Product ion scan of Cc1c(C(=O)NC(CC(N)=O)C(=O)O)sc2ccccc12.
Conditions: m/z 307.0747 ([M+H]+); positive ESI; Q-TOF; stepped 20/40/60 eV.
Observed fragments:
m/z 68.9796:3;103.0542:5;115.0546:3;147.0267:33 [C9H7S+];175.0217:100 [C10H7OS+];177.0167:5;290.0479:5 [C14H12NO4S+]
Collision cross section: 169.0
